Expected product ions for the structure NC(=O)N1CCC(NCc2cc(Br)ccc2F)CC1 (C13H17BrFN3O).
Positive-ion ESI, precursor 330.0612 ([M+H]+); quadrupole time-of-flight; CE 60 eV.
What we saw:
186.9561 100
108.0376 35
107.0300 14
84.0815 3
